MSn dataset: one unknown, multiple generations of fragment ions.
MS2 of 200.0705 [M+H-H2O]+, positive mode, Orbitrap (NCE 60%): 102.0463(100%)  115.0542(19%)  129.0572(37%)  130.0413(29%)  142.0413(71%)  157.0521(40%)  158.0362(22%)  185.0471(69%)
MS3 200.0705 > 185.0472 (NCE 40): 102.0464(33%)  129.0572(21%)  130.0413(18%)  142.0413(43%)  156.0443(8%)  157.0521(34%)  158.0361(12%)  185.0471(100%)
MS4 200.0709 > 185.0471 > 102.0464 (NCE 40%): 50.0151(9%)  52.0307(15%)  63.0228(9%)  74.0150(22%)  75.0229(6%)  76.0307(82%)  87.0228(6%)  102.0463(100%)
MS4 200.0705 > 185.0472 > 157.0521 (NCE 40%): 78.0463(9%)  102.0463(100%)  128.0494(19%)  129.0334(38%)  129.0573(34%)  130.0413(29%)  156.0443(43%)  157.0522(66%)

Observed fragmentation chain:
C12H10NO2+ -(CH3)-> C11H7NO2+ -(CO)-> C10H7NO+
Determine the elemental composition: C12H11NO3
SMILES: COc1ccccc1-c1c[nH]cc1C(=O)O
